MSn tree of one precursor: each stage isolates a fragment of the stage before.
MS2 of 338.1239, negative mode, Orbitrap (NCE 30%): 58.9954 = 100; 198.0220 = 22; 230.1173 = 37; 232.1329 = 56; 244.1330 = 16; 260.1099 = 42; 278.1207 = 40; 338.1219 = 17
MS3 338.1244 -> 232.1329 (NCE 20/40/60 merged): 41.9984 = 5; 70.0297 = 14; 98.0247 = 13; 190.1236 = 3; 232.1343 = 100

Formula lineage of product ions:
C17H24NO2S2- -(C3H6S2)-> C14H18NO2-
ADDUCT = [M-H]-
FORMULA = C17H25NO2S2
SMILES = CC(C)(C)c1ccc(C(=O)NCC2(O)CSCCSC2)cc1
NAME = 4-Tert-butyl-N-[(6-hydroxy-1,4-dithiepan-6-yl)methyl]benzamide
